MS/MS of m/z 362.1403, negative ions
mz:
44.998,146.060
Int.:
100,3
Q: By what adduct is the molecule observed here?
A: [M+HCOO]-
Q: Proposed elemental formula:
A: C18H20FNO3
Q: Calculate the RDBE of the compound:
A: 9
Q: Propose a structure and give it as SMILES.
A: O=C(CCc1ccccc1F)NCC1(O)CCCc2occc21
Q: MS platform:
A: Orbitrap ID-X
Q: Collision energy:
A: NCE 60
